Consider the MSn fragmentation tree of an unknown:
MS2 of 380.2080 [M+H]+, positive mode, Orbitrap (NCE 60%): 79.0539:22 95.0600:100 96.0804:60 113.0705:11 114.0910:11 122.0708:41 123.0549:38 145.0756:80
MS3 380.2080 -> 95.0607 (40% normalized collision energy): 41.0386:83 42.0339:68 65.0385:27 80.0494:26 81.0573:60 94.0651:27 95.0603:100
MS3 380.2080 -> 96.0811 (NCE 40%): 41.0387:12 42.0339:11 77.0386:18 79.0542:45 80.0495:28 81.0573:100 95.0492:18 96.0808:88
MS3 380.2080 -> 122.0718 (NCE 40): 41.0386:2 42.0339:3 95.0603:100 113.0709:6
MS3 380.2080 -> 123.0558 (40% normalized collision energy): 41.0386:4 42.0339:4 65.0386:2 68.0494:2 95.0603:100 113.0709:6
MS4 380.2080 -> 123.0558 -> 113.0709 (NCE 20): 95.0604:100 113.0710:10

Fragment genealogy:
C21H26N5O2+ -(C16H19N3O2)-> C5H7N2+
C21H26N5O2+ -(C15H16N4O2)-> C6H10N+
C21H26N5O2+ -(C15H18N2O2)-> C6H8N3+
C21H26N5O2+ -(C15H19N3O)-> C6H7N2O+
formula	C21H25N5O2
smiles	c1cccc(-c2nccn2CC2CC(O)C(NC(=O)Cc3cc(C)[nH]n3)C2)c1
